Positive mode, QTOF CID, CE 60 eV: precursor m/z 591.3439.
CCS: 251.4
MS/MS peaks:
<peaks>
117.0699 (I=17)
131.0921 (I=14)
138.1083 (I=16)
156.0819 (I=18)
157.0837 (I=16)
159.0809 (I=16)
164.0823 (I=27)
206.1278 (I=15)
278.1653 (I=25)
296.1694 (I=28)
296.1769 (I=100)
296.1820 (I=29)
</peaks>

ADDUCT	[2M+H]+
FORMULA	C18H21N3O
SMILES	Cc1c(C2CC2)n[nH]c1NC(=O)C1(Cc2ccccc2)CC1
